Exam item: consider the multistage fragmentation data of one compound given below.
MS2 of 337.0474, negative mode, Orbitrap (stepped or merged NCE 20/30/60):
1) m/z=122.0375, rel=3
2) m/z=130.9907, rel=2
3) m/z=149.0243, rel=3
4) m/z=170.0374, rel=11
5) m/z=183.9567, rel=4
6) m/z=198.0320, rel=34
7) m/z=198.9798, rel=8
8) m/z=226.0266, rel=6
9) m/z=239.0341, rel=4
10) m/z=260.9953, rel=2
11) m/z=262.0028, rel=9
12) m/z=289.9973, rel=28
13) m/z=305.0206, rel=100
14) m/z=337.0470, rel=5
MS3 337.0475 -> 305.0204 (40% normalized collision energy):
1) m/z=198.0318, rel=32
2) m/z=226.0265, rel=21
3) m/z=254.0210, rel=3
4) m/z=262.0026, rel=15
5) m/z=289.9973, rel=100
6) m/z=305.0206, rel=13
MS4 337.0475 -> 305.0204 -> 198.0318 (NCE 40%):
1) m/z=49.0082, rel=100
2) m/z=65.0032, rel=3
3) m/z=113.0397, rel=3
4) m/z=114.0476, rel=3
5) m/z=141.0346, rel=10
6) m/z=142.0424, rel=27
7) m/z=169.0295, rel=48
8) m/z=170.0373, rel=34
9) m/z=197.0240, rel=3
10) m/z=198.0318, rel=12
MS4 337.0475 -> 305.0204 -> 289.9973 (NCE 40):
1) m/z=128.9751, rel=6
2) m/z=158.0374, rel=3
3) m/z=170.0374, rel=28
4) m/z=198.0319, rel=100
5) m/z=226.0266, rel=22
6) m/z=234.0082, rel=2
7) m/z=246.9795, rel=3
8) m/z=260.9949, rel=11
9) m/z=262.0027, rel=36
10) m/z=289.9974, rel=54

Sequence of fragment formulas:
C16H14ClO6- -(CH4O)-> C15H10ClO5- -(CH3)-> C14H7ClO5-
Which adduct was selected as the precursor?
[M-H]-
Formula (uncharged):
C16H15ClO6
Chemical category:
Benzophenones
Structural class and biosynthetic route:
Polyketides; Phloroglucinols; Acyl phloroglucinols
Q: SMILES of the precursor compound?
COc1cc(O)c(C(=O)c2c(C)cc(O)cc2OC)c(O)c1Cl
State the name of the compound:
Griseophenone B
